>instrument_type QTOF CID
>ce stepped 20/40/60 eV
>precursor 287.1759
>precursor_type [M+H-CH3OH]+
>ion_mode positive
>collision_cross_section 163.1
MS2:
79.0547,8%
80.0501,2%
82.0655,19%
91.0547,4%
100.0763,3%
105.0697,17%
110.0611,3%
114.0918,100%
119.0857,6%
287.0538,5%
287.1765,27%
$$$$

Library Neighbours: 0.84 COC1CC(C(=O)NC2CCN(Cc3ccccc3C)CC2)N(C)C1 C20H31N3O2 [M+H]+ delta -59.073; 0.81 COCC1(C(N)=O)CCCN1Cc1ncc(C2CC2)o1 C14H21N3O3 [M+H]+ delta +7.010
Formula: C18H26N2O3
Fragments: 119.0857 C9H11+; 114.0918 C6H12NO+; 105.0697 C8H9+; 100.0763 C5H10NO+; 91.0547 C7H7+; 82.0655 C5H8N+; 79.0547 C6H7+
Groups: amide, methoxy, benzene ring, pyrrolidine
Smiles: CNC(=O)C1(COC)CCCN1C(=O)CCc1ccccc1C
